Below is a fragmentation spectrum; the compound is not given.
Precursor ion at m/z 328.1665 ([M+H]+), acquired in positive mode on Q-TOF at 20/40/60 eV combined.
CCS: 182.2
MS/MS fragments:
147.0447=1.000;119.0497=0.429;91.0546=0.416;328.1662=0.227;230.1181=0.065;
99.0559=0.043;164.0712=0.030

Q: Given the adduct [M+H]+, what is the neutral mass? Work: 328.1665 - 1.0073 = 327.1592 Da.
Considering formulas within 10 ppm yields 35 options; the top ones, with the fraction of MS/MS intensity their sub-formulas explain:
C11H21N9OS +0.8 ppm, 100%
C18H21N3O3 +2.8 ppm, 100%
C13H22ClN7O +5.5 ppm, 100%
C12H22N7O2P +6.0 ppm, 100%
C11H18FN9O2 +7.6 ppm, 100%
Rather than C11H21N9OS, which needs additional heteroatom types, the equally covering C18H21N3O3 is selected (+2.8 ppm, RDBE 10).
Fragment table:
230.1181 C14H16NO2+, loss of C4H6N2O
147.0447 C9H7O2+, loss of C9H15N3O
119.0497 C8H7O+, loss of C10H15N3O2
99.0559 C4H7N2O+, loss of C14H15NO2
91.0546 C7H7+, loss of C11H15N3O3; benzyl/tropylium
Candidate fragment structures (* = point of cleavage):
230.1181 *C1CCCC1NC(=O)c1ccc2c(c1)COC2
147.0447 *C(=O)c1ccc2c(c1)COC2
119.0497 *c1ccc2c(c1)COC2
99.0559 *Oc1cnn(C)c1
Record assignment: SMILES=Cn1cc(OC2CCCC2NC(=O)c2ccc3c(c2)COC3)cn1; formula=C18H21N3O3
